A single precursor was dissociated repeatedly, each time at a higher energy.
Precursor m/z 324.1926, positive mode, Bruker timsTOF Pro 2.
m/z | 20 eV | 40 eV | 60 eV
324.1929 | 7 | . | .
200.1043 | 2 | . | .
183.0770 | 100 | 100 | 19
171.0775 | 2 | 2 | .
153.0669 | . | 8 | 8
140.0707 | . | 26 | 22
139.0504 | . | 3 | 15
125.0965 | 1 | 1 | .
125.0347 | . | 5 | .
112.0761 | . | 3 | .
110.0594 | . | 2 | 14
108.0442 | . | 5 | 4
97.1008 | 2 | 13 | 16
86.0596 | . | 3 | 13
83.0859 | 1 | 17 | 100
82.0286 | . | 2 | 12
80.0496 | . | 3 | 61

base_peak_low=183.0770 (C8H11N2O3+); base_peak_high=83.0859 (C6H11+)
Question: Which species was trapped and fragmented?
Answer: [M+H]+
Question: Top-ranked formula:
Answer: C16H25N3O4
Question: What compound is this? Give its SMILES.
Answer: COCCn1cc(CNC(=O)CC2(C)CCCC2)c(=O)[nH]c1=O
Question: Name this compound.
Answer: N-{[1-(2-methoxyethyl)-2,4-dioxo-1,2,3,4-tetrahydropyrimidin-5-yl]methyl}-2-(1-methylcyclopentyl)acetamide
